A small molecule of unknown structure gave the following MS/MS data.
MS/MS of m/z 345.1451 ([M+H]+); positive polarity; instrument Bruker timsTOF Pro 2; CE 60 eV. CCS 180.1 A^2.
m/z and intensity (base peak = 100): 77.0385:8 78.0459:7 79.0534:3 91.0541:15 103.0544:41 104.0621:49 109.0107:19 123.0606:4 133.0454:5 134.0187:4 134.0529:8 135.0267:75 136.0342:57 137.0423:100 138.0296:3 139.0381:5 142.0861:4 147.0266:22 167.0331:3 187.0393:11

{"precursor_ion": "C16H23F2N2O2S+", "diagnostic_ions": "91.0541 = benzyl/tropylium, 77.0385 = phenyl", "formula": "C16H22F2N2O2S", "smiles": "NC(=O)C1(CNC(C)c2ccc(SC(F)F)cc2)CCOCC1"}
